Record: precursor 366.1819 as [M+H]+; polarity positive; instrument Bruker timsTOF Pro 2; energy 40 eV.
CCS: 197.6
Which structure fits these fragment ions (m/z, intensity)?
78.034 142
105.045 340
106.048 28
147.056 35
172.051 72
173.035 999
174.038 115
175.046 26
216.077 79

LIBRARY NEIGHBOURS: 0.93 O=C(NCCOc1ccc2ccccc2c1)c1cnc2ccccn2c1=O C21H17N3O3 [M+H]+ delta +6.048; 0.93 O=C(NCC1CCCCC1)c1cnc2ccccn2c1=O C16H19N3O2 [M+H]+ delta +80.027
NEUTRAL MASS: 365.1739
FORMULA: C21H23N3O3
FRAGMENTS: 216.077 C11H10N3O2+; 173.035 C9H5N2O2+; 172.051 C9H6N3O+
SMILES: c1(=O)c(C(=O)NCCOc2ccc(C(C)(C)C)cc2)cnc2ccccn12
